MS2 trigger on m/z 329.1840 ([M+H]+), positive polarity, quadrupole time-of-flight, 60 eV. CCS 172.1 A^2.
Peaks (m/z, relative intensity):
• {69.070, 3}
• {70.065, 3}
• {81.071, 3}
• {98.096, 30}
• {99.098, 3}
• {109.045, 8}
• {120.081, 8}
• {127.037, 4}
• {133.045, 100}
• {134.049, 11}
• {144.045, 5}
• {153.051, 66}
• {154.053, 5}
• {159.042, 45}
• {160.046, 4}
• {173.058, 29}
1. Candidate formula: C17H23F3N2O
2. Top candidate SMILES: CC(CC(=O)N1CCC(N)CC1C)c1cccc(C(F)(F)F)c1
